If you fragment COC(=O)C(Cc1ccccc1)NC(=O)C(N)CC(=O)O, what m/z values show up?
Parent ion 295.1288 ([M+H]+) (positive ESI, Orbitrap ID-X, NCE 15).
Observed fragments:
mz,intensity,formula
88.039,75,C3H6NO2+
120.081,153,C8H10N+
163.076,21,C10H11O2+
175.087,77,C10H11N2O+
180.102,999,C10H14NO2+
200.071,136,C12H10NO2+
217.097,66,C12H13N2O2+
218.081,23,C12H12NO3+
228.066,26,C13H10NO3+
235.108,790,C12H15N2O3+
245.092,98,C13H13N2O3+
260.092,247,C14H14NO4+
263.103,44,C13H15N2O4+
277.119,103,C14H17N2O4+
295.129,163,C14H19N2O5+
